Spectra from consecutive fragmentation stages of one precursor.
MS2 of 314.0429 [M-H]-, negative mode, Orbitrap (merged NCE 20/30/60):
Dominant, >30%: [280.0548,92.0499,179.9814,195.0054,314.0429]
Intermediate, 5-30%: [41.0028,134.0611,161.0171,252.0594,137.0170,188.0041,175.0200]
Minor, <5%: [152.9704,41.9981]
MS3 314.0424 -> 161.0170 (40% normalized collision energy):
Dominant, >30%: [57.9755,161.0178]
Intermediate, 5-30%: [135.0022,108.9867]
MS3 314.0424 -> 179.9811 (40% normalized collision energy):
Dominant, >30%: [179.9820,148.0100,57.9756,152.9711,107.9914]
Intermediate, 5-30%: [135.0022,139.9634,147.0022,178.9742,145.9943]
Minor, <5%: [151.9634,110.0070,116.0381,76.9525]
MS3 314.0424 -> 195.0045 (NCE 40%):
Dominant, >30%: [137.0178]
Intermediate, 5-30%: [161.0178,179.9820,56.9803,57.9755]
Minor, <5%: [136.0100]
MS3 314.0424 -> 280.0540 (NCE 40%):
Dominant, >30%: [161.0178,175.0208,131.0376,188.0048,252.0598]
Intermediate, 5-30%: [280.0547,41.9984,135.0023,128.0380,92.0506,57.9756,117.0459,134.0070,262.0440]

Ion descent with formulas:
C15H12N3OS2- -(C8H8NO)-> C7H4N2S2-
C15H12N3OS2- -(C7H5NO)-> C8H7N2S2-
C15H12N3OS2- -(H2S)-> C15H10N3OS-
Determine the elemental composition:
C15H13N3OS2
SMILES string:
O=C(CSCc1ccc2nsnc2c1)Nc1ccccc1
Substance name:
2-[(2,1,3-benzothiadiazol-5-ylmethyl)sulfanyl]-N-phenylacetamide
